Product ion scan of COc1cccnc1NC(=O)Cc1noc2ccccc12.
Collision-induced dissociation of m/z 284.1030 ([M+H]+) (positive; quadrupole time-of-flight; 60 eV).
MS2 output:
Ion m/z,height
110.0484,100
77.0399,24
82.0538,19
125.0720,17
104.0507,15
78.0357,15
102.0350,9
132.0449,8
105.0342,6
136.0273,3
133.0289,3
130.0404,2
83.0376,2
CCS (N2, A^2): 162.4
